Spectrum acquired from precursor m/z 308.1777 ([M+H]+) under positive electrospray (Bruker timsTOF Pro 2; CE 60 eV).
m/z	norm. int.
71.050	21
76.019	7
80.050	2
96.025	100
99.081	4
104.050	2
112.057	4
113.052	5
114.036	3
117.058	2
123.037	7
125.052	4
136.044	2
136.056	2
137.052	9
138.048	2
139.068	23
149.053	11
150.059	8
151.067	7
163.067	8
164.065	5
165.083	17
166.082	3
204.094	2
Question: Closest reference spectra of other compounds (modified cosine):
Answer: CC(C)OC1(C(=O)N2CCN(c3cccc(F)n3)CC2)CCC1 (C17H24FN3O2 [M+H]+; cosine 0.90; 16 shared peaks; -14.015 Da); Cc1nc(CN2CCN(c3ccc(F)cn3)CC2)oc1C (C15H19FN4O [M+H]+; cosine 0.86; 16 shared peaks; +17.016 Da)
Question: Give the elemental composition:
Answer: C16H22FN3O2
Question: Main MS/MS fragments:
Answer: 165.083 C9H10FN2+; 163.067 C9H8FN2+; 150.059 C8H7FN2+; 149.053 C8H6FN2+; 139.068 C7H8FN2+; 137.052 C7H6FN2+; 96.025 C5H3FN+; 71.050 C4H7O+
Question: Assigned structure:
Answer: CCOC1(C(=O)N2CCN(c3cccc(F)n3)CC2)CCC1
